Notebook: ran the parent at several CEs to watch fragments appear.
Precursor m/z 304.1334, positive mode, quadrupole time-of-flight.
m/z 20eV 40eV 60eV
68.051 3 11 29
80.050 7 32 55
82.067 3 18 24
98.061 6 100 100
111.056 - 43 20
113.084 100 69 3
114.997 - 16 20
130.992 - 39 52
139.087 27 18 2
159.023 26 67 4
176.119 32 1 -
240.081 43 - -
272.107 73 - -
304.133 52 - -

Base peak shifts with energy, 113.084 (C6H11NO+) first, then 98.061 (C5H8NO+) at the top of the ramp.
adduct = [M+H]+
fragments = 272.107 C11H18N3O3S+; 240.081 C10H14N3O2S+; 159.023 C5H7N2O2S+; 130.992 C3H3N2O2S+; 114.997 C3H3N2OS+; 113.084 C6H11NO+; 98.061 C5H8NO+; 82.067 C5H8N+
formula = C12H21N3O4S
smiles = CCn1nccc1S(=O)(=O)N1CC(OC)CC1COC
name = 1-ethyl-5-{[(2S,4S)-4-methoxy-2-(methoxymethyl)pyrrolidin-1-yl]sulfonyl}-1H-pyrazole
